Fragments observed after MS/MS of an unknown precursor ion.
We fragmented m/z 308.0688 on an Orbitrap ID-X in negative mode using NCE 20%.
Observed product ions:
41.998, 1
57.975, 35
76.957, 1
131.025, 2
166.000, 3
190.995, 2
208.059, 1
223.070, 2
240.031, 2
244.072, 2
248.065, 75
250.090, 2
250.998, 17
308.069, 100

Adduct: [M-H]-
Formula: C11H14F3N3O2S
Smiles: CC(C)(C)C(=O)NC1(C(F)(F)F)N=C2SCCN2C1=O
